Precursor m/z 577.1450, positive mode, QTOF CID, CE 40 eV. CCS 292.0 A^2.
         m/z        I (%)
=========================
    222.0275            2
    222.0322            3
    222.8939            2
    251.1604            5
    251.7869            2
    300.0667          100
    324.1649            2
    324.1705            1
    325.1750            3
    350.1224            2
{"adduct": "[2M+Na]+", "formula": "C14H15NO3S", "precursor_ion": "C28H30N2NaO6S2+"}
